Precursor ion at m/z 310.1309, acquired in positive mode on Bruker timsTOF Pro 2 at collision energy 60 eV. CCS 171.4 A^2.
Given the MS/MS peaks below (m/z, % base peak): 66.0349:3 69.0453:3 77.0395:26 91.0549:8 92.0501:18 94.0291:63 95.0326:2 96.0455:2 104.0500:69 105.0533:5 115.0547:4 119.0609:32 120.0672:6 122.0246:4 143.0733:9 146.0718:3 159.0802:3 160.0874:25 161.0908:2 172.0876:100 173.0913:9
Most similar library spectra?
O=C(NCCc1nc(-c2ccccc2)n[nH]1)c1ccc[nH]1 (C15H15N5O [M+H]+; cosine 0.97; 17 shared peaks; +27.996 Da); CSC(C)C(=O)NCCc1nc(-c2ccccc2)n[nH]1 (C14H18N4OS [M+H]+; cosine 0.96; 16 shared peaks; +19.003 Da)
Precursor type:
[M+H]+
What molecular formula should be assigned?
C16H15N5O2
Which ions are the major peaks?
172.0876 C10H10N3+; 119.0609 C7H7N2+; 94.0291 C5H4NO+
Substructure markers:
77.0395 = phenyl
Compound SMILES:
O=C(NCCc1nc(-c2ccccc2)n[nH]1)c1ncccc1O
What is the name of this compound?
3-hydroxy-N-[2-(3-phenyl-1H-1,2,4-triazol-5-yl)ethyl]pyridine-2-carboxamide
